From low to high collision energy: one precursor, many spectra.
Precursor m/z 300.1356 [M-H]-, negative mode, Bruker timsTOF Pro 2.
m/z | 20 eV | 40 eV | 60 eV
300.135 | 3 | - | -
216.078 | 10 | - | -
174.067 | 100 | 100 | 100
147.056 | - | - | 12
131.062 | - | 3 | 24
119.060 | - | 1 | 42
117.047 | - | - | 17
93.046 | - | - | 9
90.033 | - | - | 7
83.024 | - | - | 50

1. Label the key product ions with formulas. 174.067 C9H8N3O-; 131.062 C8H7N2-; 83.024 C3H3N2O-
2. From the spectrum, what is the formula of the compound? C16H19N3O3
3. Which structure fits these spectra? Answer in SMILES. O=C(CC1(O)CCCC1)Nc1cccc(-n2cc[nH]c2=O)c1
